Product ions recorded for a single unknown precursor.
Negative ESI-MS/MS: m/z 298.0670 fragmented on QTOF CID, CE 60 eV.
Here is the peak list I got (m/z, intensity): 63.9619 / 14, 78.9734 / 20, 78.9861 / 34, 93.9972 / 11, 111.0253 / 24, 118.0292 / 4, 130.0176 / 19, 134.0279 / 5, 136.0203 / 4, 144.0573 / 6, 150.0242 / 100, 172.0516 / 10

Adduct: [M-H]-
Formula: C12H14FN3O3S
Smiles: CS(=O)(=O)NC1CCN(c2nc3c(F)cccc3o2)C1
